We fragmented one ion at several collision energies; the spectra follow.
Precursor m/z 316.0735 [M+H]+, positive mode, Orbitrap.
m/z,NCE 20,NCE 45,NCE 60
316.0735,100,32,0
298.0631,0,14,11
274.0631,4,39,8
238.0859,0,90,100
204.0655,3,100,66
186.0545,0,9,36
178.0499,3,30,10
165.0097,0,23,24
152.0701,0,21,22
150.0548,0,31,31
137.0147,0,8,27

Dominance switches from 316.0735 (C17H15ClNO3+) to 238.0859 (C15H12NO2+) across the collision energy range.
Assign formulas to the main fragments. 298.0631 C17H13ClNO2+, 274.0631 C15H13ClNO2+, 238.0859 C15H12NO2+, 204.0655 C11H10NO3+, 186.0545 C11H8NO2+, 178.0499 C9H8NO3+, 165.0097 C9H6ClO+, 152.0701 C8H10NO2+. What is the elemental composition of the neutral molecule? C17H14ClNO3. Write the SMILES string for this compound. O=C1CC(c2ccccc2Cl)c2cc3c(cc2N1)OCCO3. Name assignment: 9-(2-chlorophenyl)-2,3,8,9-tetrahydro[1,4]dioxino[2,3-g]quinolin-7(6H)-one.
